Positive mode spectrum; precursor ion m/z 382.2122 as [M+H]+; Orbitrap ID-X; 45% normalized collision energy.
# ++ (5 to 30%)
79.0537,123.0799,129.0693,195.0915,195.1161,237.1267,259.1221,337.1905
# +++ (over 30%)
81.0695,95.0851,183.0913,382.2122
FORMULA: C22H27N3O3
SMILES: COC(=O)CC1CCC(c2ccc(-c3nc(C(N)=O)c(C)nc3C)cc2)CC1
